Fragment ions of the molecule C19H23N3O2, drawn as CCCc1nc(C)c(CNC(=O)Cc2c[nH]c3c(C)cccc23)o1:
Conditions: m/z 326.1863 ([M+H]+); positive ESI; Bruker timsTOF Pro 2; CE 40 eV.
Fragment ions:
{"mass": [144.081, 85.077, 138.092, 96.045, 68.050, 111.056, 126.092, 181.097, 170.097, 86.061, 239.119],
 "relInt": [100, 39, 31, 13, 8, 6, 5, 4, 3, 3, 3]}
Collision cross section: 174.5
